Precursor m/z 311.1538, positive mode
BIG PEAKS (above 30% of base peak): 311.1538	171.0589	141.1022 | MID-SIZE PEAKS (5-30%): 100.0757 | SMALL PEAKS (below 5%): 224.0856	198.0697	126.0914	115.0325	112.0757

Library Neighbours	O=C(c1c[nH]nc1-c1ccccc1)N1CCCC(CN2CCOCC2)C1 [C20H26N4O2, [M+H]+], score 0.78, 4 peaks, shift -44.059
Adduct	[M+H]+
Neutral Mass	310.1463
Formula	C14H22N4O2S
Smiles	C1CC(c2nsc(N3CC(N4CCOCC4)C3)n2)CCO1
Instrument	Orbitrap ID-X
Collision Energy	NCE 20%
